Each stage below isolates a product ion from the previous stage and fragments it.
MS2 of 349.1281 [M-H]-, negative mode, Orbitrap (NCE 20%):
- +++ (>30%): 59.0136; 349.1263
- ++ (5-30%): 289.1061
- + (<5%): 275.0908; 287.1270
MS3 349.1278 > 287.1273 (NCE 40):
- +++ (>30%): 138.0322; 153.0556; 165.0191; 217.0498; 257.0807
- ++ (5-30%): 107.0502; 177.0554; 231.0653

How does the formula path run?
C18H21O7- -(CH2O3)-> C17H19O4-
1. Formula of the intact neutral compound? C18H22O7
2. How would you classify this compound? Benzopyrans / 1-benzopyrans
3. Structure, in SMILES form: COc1cc(OC)c2c(=O)cc(CC(O)CCCCC(=O)O)oc2c1
4. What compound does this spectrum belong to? 7-(5,7-Dimethoxy-4-oxochromen-2-yl)-6-hydroxyheptanoic acid
